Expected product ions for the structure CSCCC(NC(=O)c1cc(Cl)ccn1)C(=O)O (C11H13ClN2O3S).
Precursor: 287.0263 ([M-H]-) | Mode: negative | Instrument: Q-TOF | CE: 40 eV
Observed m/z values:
105.0468;100
111.9931;10
132.0328;13
133.0403;20
141.0237;28
146.0489;33
159.0559;31
195.0332;18
CCS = 170.5
